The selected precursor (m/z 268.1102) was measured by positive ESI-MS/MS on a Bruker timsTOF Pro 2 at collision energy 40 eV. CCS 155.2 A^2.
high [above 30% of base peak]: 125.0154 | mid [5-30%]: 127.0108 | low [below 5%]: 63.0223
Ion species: [M+H-NH3]+
Formula: C14H21ClN2O2
Which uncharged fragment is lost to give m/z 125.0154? C7H13NO2
SMILES: CCN(Cc1ccccc1Cl)C(=O)CC(CN)CO
